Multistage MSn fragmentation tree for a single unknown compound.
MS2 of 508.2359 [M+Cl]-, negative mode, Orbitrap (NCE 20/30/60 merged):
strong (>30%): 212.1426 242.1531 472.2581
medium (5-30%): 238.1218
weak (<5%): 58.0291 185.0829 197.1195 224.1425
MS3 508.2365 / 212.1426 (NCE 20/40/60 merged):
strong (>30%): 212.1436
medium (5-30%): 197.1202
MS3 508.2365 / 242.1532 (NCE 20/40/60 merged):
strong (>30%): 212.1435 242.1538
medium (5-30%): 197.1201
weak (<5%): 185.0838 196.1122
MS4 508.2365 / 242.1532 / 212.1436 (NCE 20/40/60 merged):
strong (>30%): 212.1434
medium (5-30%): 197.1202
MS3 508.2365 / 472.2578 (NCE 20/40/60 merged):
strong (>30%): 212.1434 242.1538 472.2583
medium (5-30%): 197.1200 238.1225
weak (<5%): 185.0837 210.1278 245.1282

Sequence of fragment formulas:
C29H35ClN3O3-, minus C13H15ClN2O2 gives C16H20NO-, minus CH2O gives C15H18N-
C29H35ClN3O3-, minus ClH gives C29H34N3O3-
- Formula: C29H35N3O3
- Elucidated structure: CCc1cccc2c3c([nH]c12)C(CC)(CC(=O)NCC1CC(=O)N(Cc2ccccc2)C1)OCC3
